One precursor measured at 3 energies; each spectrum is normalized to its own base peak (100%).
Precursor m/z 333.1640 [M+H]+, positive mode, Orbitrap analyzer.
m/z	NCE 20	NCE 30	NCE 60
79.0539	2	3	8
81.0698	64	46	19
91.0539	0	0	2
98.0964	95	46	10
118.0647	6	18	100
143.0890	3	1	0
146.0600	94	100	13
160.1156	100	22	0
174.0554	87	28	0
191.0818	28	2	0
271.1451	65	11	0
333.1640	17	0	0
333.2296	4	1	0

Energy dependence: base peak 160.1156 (C8H18NS+) at low CE -> 118.0647 (C8H8N+) at high CE.
1. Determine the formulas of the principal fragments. 271.1451 C16H19N2O2+, 191.0818 C10H11N2O2+, 174.0554 C10H8NO2+, 160.1156 C8H18NS+, 146.0600 C9H8NO+, 118.0647 C8H8N+, 98.0964 C6H12N+, 81.0698 C6H9+
2. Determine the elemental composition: C18H24N2O2S
3. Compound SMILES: c1ccc2c(c1)CC(=O)N2CC(=O)N1CCCCC(SCC)C1
